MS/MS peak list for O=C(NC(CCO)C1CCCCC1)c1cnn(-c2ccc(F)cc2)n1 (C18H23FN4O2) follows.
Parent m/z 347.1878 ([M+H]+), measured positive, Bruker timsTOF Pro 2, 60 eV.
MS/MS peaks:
77.0388 (39, C6H5+), 79.0545 (129, C6H7+), 81.0701 (268, C6H9+), 83.0292 (87), 95.0291 (41, C6H4F+), 95.0859 (96, C7H11+), 107.0296 (240), 108.0247 (29), 134.0404 (398), 135.0360 (467), 190.0420 (999, C9H5FN3O+)
